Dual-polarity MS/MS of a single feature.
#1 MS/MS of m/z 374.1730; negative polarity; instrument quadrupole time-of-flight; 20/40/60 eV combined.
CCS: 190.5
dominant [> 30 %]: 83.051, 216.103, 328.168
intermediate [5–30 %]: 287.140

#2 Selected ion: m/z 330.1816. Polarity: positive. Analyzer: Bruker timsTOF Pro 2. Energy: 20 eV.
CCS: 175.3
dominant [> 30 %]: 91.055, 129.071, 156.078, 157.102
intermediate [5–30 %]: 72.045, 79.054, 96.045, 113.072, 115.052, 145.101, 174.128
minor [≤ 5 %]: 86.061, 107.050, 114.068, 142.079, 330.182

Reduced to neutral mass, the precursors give 329.1748 from 374.1730 as [M+HCOO]-, 329.1743 from 330.1816 as [M+H]+.
- Empirical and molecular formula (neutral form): C18H23N3O3
- What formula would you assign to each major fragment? from the [M+H]+ precursor, 157.102 C12H13+; 156.078 C6H10N3O2+; 129.071 C10H9+; 113.072 C5H9N2O+; 91.055 C7H7+
- Compound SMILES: Cc1noc(C)c1NC(=O)NC(c1ccccc1)C1(CO)CCC1
